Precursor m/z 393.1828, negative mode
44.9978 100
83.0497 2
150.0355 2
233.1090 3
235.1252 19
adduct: [M+HCOO]-
neutral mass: 348.1849
candidate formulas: C19H25FN2O3 (-0.9 ppm), C13H26FN6O2P (+2.0 ppm), C14H25F5N2O2 (+2.8 ppm), C19H28ClF3 (+4.1 ppm), C14H29ClN6S (-4.9 ppm); 23 CHNOPSFCl formulas within 5 ppm
formula: C19H25FN2O3
rdbe: 8
groups: amide, alcohol, benzene ring, piperidine, aryl fluoride
smiles: C1CC(C(=O)NCc2ccc(F)cc2)CCN1C(=O)C1(O)CCCC1
instrument: Orbitrap ID-X
collision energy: NCE 60%
